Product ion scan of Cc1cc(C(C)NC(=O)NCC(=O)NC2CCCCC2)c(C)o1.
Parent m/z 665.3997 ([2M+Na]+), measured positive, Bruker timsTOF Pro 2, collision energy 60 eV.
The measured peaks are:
162.0899:5 179.1163:15 205.0950:14 222.1217:18 344.1954:100
